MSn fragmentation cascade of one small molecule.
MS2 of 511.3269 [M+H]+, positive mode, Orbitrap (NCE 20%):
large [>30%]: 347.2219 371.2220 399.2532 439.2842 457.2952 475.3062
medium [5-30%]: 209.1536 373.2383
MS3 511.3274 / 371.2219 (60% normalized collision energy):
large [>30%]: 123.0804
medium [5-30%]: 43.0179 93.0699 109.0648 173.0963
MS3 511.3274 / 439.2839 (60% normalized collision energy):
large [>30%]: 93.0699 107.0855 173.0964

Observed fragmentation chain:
C28H47O8+, minus C5H16O4 gives C23H31O4+
C28H47O8+, minus H8O4 gives C28H39O4+
1. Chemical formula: C28H46O8
2. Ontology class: Lipids and lipid-like molecules > Steroids and steroid derivatives > Bile acids, alcohols and derivatives
3. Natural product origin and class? Terpenoids > Steroids
4. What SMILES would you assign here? CC(CC(O)C(C)(O)C1CCC2(O)C3=CC(=O)C4CC(O)C(O)CC4(C)C3CCC12C)C(C)(O)CO
5. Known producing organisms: Chenopodium quinoa
